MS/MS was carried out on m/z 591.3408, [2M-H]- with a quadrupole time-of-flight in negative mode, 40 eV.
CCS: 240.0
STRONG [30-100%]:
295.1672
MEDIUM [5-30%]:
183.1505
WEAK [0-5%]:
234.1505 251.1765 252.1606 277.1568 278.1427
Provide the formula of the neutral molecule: C15H24N2O4
Which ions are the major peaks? 295.1672 C15H23N2O4-; 277.1568 C15H21N2O3-; 251.1765 C14H23N2O2-; 234.1505 C14H20NO2-; 183.1505 C10H19N2O-
What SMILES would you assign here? NC(=O)CN(CCC1CCCCC1)C(=O)C1CC1C(=O)O
